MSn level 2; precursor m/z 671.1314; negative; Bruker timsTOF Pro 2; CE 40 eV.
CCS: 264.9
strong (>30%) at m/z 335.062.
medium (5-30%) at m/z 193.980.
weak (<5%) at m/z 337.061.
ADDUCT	[2M-H]-
NEUTRAL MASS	336.0699
FORMULA	C16H17ClN2O2S
